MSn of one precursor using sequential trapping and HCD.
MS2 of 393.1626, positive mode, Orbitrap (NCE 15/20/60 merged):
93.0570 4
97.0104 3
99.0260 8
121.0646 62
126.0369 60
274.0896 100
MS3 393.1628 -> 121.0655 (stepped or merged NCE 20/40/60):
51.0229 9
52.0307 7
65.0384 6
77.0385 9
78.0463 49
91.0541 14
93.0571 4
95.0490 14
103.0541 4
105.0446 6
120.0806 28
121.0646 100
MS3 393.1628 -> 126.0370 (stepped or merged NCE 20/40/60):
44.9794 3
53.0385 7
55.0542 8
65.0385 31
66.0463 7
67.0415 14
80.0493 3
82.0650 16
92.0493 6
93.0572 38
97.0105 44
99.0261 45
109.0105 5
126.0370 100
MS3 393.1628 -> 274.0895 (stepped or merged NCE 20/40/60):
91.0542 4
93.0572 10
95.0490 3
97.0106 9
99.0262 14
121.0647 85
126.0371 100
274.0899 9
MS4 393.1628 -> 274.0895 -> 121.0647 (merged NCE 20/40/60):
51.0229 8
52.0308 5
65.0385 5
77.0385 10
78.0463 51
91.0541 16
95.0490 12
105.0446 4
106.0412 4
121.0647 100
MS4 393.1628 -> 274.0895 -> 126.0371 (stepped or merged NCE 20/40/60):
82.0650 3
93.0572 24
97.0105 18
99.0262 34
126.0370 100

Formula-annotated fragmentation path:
C23H25N2O2S+ -(C15H16N2OS)-> C8H9O+
C23H25N2O2S+ -(C17H17NO2)-> C6H8NS+
C23H25N2O2S+ -(C8H9N)-> C15H16NO2S+ -(C7H7NOS)-> C8H9O+
C23H25N2O2S+ -(C8H9N)-> C15H16NO2S+ -(C9H8O2)-> C6H8NS+
adduct: [M+H]+
formula: C23H24N2O2S
smiles: COc1ccc(CC(=O)NCC(c2cccs2)N2CCc3ccccc32)cc1
